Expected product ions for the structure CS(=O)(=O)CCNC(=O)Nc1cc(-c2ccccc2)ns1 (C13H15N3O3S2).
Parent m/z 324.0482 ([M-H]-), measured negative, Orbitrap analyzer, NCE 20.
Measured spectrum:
(41.9983,42) CNO-;(78.9857,12) CH3O2S-;(175.0331,100) C9H7N2S-;(218.0388,3) C10H8N3OS-;(244.0543,5) C12H10N3OS-;(324.0472,6) C13H14N3O3S2-
